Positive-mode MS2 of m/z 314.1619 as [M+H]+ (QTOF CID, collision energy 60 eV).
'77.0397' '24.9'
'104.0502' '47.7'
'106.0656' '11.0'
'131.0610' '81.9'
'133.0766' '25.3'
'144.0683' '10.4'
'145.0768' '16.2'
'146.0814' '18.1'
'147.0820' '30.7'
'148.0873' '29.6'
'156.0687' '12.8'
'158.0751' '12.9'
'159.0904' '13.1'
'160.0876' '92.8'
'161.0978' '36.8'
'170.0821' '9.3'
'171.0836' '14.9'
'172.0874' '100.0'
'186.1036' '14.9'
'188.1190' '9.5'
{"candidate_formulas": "C8H21ClFN9O (+1.5 ppm), C16H19N5O2 (+2.4 ppm), C16H27NOS2 (+3.9 ppm), C15H23NO6 (+6.7 ppm); 28 CHNOPSFCl formulas within 10 ppm", "formula": "C16H19N5O2", "smiles": "Cc1cc(C)c(C#N)c(N2CC(C)OC(c3nnc(C)o3)C2)n1"}
